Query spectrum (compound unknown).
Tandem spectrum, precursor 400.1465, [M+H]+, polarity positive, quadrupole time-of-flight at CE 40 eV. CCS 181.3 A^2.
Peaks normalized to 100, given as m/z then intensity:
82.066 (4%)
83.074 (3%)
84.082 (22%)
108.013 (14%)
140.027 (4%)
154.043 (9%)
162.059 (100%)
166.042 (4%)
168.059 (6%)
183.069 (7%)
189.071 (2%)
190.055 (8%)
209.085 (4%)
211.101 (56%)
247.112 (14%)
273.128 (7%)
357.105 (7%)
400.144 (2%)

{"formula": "C18H26ClN3O3S", "groups": "amide; aniline nitrogen; sulfonamide; benzene ring; piperidine; aryl chloride", "smiles": "CS(=O)(=O)N1CCC(C(=O)N2CCCN(c3ccccc3Cl)CC2)CC1"}
